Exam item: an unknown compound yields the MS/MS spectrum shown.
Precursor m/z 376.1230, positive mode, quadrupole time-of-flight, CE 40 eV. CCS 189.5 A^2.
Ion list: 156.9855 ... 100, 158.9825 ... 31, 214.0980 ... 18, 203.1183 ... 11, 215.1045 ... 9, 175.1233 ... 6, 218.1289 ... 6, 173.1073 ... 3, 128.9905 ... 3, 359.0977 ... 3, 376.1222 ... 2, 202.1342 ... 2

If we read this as [M+H]+, the neutral should be 376.1230 - 1.0073 = 375.1157 Da.
Formula: C19H19ClFN3O2, +2.0 ppm, RDBE 11 (one of 103 candidates at 10 ppm).
Assign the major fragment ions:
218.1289 C12H16N3O+, loss of C7H4ClFO
214.0980 C12H12N3O+, loss of C7H8ClFO
203.1183 C12H15N2O+, loss of C7H5ClFNO
175.1233 C11H15N2+, loss of C8H5ClFNO2
173.1073 C11H13N2+, loss of C8H7ClFNO2
156.9855 C7H3ClFO+, loss of C12H17N3O
These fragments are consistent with 3-(4-chloro-2-fluorobenzamido)-4-(piperidin-1-yl)benzamide, C19H19ClFN3O2 (NC(=O)c1ccc(N2CCCCC2)c(NC(=O)c2ccc(Cl)cc2F)c1).
